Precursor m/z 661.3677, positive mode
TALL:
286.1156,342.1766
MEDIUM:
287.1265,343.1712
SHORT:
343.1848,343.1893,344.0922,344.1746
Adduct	[2M+Na]+
Formula	C17H25N3O3
Groups	ester; amide; pyrrolidine; imidazole
Smiles	Cc1nc(C(=O)N2CC3CCCC3(C(=O)OC(C)(C)C)C2)c[nH]1
Instrument	Bruker timsTOF Pro 2
Collision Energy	40 eV
Ccs	274.9
